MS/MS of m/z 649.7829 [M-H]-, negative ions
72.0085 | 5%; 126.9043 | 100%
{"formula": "C15H12I3NO4", "np_class": "Amino acids and Peptides > Small peptides > Aminoacids", "groups": "carboxylic acid, phenol, primary amine, benzene ring", "smiles": "NC(Cc1cc(I)c(Oc2ccc(O)c(I)c2)c(I)c1)C(=O)O", "name": "liothyronine", "main_family": "Hominidae", "instrument": "Orbitrap ID-X", "collision_energy": "stepped or merged NCE 20/30/60"}
